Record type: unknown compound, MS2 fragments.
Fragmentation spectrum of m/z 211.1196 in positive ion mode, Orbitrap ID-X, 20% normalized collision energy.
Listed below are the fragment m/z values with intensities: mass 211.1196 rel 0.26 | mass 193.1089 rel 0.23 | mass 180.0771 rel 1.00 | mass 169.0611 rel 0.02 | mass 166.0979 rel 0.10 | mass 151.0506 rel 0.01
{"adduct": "[M+H]+", "neutral_mass": "210.1117", "precursor_ion": "C9H15N4O2+", "fragments": "193.1089 C9H13N4O+; 180.0771 C8H10N3O2+", "neutral_losses": "H2O (water) to 193.1089, CH5N (methylamine) to 180.0771", "formula": "C9H14N4O2", "rdbe": "5", "class": "Organic acids and derivatives > Carboxylic acids and derivatives > Carboxylic acid derivatives", "groups": "amide, imidazole", "smiles": "CCn1cnc(C(=O)NC)c1C(=O)NC", "name": "Etimizol"}
